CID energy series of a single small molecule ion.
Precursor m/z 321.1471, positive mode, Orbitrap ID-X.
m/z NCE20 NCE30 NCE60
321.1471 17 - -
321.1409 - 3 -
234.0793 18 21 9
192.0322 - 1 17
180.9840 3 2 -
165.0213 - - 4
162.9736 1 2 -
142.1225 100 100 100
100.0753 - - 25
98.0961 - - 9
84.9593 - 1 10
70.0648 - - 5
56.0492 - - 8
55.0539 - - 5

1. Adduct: [M+H]+
2. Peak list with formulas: 234.0793 C12H13ClN3+, 192.0322 C9H7ClN3+, 142.1225 C8H16NO+, 100.0753 C5H10NO+
3. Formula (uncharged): C16H21ClN4O
4. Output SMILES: Clc1ccc2c(NCCCCN3CCOCC3)ncnc2c1
5. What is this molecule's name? 7-chloro-N-(4-morpholin-4-ylbutyl)quinazolin-4-amine
